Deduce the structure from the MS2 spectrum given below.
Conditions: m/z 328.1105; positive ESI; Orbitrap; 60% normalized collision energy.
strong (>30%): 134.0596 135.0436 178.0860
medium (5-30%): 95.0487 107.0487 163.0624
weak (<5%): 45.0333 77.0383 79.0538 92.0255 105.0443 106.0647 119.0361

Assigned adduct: [M+H]+. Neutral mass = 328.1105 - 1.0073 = 327.1032 Da.
Mass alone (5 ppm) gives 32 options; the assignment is C17H17N3O2S, error -2.8 ppm, RDBE 11.
Major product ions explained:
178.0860 C10H12NO2+, loss of C7H6N2S
163.0624 C9H9NO2+, loss of C8H9N2S
135.0436 C8H7O2+, loss of C9H11N3S; methylenedioxybenzyl or methoxybenzoyl
134.0596 C8H8NO+, loss of C9H10N2OS
107.0487 C7H7O+, loss of C10H11N3OS
Substructures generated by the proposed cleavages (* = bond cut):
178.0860 *CCNC(=O)c1ccccc1OC
163.0624 *CNC(=O)c1ccccc1OC
135.0436 *C(=O)c1ccccc1OC
134.0596 *CNC(=O)c1ccccc1*
What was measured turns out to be COc1ccccc1C(=O)NCCn1ccc(-c2cccs2)n1, i.e. C17H17N3O2S.
